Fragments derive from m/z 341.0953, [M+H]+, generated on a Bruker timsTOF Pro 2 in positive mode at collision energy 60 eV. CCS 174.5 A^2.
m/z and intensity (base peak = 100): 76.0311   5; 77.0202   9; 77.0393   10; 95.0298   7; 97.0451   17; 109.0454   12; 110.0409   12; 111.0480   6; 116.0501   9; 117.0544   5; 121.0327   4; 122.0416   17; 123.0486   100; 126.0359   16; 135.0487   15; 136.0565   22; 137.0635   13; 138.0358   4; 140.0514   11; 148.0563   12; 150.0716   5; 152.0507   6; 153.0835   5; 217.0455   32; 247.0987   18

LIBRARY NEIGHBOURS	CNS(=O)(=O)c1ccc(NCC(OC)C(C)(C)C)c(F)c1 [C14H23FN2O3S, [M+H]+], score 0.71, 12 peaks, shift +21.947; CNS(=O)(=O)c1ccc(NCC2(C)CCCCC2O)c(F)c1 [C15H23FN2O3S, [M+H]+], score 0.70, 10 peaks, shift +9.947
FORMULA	C13H16F4N2O2S
PRECURSOR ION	C13H17F4N2O2S+
SMILES	O=S(=O)(NC)c1ccc(N2CCCC(C(F)(F)F)C2)c(F)c1
